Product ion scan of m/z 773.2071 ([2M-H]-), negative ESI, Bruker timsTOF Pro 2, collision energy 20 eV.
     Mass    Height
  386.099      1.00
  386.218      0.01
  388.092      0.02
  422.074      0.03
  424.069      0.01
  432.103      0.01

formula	C16H19F2N3O4S
